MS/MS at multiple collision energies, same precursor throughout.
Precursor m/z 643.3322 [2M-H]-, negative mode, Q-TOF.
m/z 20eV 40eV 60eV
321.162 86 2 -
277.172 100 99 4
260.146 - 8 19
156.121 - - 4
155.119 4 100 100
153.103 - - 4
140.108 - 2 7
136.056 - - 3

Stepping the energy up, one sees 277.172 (C16H22FN2O-) lose its lead to 155.119 (C8H15N2O-).
{"formula": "C17H23FN2O3", "name": "rac-2-[(3R,4S)-3-amino-4-(3-fluorophenyl)pyrrolidine-1-carbonyl]-2-ethylbutanoic acid", "smiles": "CCC(CC)(C(=O)O)C(=O)N1CC(N)C(c2cccc(F)c2)C1"}
